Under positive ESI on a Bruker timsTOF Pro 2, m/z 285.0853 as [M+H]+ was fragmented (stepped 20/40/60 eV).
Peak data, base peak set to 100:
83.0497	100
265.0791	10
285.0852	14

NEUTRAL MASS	284.0773
FORMULA	C13H11F3N2O2
NEUTRAL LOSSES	FH (hydrogen fluoride) to 265.0791
RDBE	8
SMILES	CC1CC1c1nc(-c2ccccc2OC(F)(F)F)no1
